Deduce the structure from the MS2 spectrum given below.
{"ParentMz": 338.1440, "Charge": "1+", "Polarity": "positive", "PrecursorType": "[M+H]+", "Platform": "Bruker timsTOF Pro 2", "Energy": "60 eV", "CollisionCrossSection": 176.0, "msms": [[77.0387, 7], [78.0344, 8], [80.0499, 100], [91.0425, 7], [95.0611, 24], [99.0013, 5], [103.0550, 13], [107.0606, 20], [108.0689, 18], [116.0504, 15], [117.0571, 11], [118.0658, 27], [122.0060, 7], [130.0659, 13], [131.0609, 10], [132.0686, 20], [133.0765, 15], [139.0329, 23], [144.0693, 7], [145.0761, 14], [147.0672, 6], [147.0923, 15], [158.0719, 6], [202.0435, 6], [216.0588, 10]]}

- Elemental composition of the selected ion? C18H20N5S+
- Write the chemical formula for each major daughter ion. 139.0329 C6H7N2S+, 108.0689 C6H8N2+, 107.0606 C6H7N2+, 95.0611 C5H7N2+, 80.0499 C5H6N+
- Which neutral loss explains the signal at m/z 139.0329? C12H13N3
- Identify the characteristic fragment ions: 77.0387 = phenyl
- Neutral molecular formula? C18H19N5S
- Candidate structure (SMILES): C=CCn1c(SCc2ccnc(N)c2)nnc1-c1ccccc1C
